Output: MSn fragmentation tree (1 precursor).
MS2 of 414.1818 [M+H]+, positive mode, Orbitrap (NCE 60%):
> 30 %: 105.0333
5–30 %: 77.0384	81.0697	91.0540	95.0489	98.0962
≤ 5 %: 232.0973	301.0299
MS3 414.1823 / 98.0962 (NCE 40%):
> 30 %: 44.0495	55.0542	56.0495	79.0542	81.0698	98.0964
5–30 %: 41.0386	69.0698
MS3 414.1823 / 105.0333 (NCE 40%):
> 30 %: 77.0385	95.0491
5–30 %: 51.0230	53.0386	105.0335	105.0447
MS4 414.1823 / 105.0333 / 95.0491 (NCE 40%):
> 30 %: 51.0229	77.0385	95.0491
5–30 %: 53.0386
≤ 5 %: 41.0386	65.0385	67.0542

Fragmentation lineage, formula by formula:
C25H24N3O3+, minus C18H19N3O2 gives C7H5O+
Which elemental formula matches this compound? C25H23N3O3
Putative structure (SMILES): COC(=O)c1ccc2c(c1)nc(NC(=O)c1ccccc1)n2CCCc1ccccc1
